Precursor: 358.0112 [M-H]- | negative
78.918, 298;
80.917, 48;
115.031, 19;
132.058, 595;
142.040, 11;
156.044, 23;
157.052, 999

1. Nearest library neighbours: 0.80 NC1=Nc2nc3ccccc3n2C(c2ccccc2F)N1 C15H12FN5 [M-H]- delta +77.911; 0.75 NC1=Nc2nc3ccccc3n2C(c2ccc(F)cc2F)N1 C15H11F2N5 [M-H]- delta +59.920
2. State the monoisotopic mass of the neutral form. 359.0182
3. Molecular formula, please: C15H11BrFN5
4. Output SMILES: NC1=Nc2nc3ccccc3n2C(c2ccc(Br)cc2F)N1
5. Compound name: 13-(4-bromo-2-fluorophenyl)-1,8,10,12-tetraazatricyclo[7.4.0.0,2,7]trideca-2,4,6,8,10-pentaen-11-amine
6. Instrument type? Bruker timsTOF Pro 2
7. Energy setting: 60 eV
8. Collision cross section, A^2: 171.4
